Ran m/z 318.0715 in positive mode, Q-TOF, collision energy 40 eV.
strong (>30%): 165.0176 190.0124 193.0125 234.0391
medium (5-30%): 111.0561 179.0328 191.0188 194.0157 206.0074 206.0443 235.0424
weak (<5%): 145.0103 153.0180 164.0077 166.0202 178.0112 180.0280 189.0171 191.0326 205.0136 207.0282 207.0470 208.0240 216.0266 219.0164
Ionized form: [M+H-CH3OH]+. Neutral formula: C16H16FN3O3S. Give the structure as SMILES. COCc1c(C(=O)NC(C)c2nc(C)no2)sc2cccc(F)c12.
